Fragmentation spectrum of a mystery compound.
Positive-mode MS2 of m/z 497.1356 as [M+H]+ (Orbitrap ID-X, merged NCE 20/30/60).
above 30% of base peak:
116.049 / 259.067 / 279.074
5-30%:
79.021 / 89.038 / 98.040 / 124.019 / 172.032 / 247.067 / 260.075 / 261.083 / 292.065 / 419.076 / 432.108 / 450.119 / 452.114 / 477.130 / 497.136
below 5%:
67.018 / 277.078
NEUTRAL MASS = 496.1271
PRECURSOR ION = C24H17F4N6O2+
FRAGMENTS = 477.130 C24H16F3N6O2+; 452.114 C23H14F4N5O+; 450.119 C23H15F3N5O2+; 116.049 C8H6N+; 89.038 C7H5+
NEUTRAL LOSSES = FH (hydrogen fluoride) to 477.130, CH3NO (formamide (or NH3 + CO)) to 452.114
FORMULA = C24H16F4N6O2
RDBE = 18
GROUPS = amide; nitrile; benzene ring; pyridine; pyrazole; trifluoromethyl; aryl fluoride
SMILES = Cc1c(NC(=O)c2cc(C(N)=O)nc3cc(F)ccc23)c(C(F)(F)F)nn1Cc1ccc(C#N)cc1
